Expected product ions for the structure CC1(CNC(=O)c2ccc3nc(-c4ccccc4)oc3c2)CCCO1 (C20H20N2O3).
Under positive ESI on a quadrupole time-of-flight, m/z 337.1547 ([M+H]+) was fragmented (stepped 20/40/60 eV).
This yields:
99.0817  3%, 139.0551  10%, 140.0519  4%, 166.0660  49%, 222.0563  100%, 239.0823  8%, 337.1558  20%
CCS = 186.4
